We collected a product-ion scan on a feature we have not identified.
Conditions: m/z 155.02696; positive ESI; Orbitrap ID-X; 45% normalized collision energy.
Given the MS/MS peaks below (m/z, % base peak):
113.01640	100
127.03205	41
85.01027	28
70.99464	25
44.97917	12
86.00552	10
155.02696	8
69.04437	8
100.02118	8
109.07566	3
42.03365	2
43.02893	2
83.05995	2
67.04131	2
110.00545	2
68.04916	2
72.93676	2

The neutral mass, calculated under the [M+H-H2O]+ assumption, is 155.02696 + 17.0033 = 172.0302 Da.
Within 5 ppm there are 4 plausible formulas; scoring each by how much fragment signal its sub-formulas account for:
C5H10ClFO3 0.0 ppm, 57%
C4H10FO4P +1.0 ppm, 0%
C6H8N2O2S -2.3 ppm, 98%
A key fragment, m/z 86.00552, matches C3H4NS+ derived from C6H8N2O2S and has no counterpart in C5H10ClFO3.
C6H8N2O2S explains the most fragment signal, so it is taken as the formula (-2.3 ppm, 4 rings plus double bonds).
Key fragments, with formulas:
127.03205 C5H7N2S+, loss of carbon monoxide (CO)
113.01640 C4H5N2S+, loss of C2H2O
100.02118 C4H6NS+, loss of C2HNO
86.00552 C3H4NS+, loss of C3H3NO
Confirmed: Nc1nc(CCC(=O)O)cs1 (C6H8N2O2S).
